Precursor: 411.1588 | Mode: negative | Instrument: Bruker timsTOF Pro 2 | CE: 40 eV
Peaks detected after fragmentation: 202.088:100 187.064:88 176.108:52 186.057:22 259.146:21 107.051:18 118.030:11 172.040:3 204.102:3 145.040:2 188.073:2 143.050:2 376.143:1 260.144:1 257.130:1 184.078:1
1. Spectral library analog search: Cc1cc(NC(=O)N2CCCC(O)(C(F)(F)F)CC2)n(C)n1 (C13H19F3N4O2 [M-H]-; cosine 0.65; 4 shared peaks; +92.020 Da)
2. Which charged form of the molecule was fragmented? [M+HCOO]-
3. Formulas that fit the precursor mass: C18H26N2O4S (-2.0 ppm), C20H27ClO4 (+2.2 ppm), C26H22O2 (-3.8 ppm), C17H24FN4O2P (-4.1 ppm), C18H26F4OS (-9.4 ppm); 76 CHNOPSFCl formulas within 10 ppm
4. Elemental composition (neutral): C18H26N2O4S
5. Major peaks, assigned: 259.146 C15H19N2O2-, 202.088 C12H12NO2-, 186.057 C11H8NO2-, 176.108 C11H14NO-, 107.051 C7H7O-
6. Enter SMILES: COc1ccc(C(NC(=O)N(CCS(C)(=O)=O)C2CC2)C2CC2)cc1
7. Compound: 3-cyclopropyl-1-[cyclopropyl(4-methoxyphenyl)methyl]-3-(2-methanesulfonylethyl)urea
